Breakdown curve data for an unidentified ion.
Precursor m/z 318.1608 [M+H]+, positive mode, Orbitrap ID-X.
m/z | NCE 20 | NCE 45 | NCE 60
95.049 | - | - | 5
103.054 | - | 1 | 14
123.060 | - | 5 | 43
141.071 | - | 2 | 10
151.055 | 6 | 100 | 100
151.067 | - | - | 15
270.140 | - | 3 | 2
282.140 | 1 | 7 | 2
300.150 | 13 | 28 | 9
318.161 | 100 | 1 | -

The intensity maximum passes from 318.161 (C17H21FN3O2+) at low energy to 151.055 (C9H8FO+) at high energy.
Annotate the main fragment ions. 300.150 C17H19FN3O+, 151.055 C9H8FO+, 123.060 C8H8F+, 103.054 C8H7+. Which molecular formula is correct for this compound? C17H20FN3O2. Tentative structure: Cc1cc(C(=O)Nc2cc(C3CCOCC3)[nH]n2)cc(C)c1F.
